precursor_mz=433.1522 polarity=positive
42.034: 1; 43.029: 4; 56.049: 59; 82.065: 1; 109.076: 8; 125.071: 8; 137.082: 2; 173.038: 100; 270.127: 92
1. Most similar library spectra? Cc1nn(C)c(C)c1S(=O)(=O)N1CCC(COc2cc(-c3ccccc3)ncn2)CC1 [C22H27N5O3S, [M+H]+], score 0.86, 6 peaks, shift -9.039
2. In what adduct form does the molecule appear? [M+H]+
3. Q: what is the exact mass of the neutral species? 432.1443
4. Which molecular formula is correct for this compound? C18H23F3N4O3S
5. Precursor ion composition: C18H24F3N4O3S+
6. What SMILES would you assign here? Cc1nn(C)c(C)c1S(=O)(=O)N1CCC(COc2cccc(C(F)(F)F)n2)CC1
7. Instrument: Orbitrap ID-X, MSn scans merged into one pseudo-MS2
8. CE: stepped or merged NCE 15/20/40/60
